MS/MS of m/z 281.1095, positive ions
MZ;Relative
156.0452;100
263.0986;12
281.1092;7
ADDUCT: [M+H]+
FORMULA: C17H13FN2O
FRAGMENTS: 263.0986 C17H12FN2+; 156.0452 C10H6NO+
SMILES: c1ccnc2c(C(=O)Nc3ccc(F)cc3C)cccc12
INSTRUMENT: Bruker timsTOF Pro 2
COLLISION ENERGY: 20 eV
